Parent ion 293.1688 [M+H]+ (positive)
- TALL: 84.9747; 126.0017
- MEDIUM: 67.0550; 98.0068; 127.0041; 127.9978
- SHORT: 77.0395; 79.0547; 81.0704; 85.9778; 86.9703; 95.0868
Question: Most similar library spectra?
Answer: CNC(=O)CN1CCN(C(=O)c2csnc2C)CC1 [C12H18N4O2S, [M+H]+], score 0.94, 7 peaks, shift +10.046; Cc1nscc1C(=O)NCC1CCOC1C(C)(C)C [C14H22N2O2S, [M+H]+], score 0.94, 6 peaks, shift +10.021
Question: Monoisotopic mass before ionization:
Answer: 292.1609
Question: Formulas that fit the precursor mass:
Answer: C13H25FN2O2S (-1.9 ppm), C16H24N2OS (+2.0 ppm), C8H20F4N6O (-6.7 ppm), C17H25O2P (+7.9 ppm); 19 CHNOPSFCl formulas within 10 ppm
Question: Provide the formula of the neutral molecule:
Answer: C16H24N2OS
Question: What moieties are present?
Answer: amide; piperidine
Question: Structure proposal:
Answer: Cc1nscc1C(=O)N1CCCC2(CCCCCC2)C1
Question: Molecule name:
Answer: 2-(3-methyl-1,2-thiazole-4-carbonyl)-2-azaspiro[5.6]dodecane
Question: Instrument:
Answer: Bruker timsTOF Pro 2
Question: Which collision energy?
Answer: 60 eV
Question: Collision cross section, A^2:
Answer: 168.5
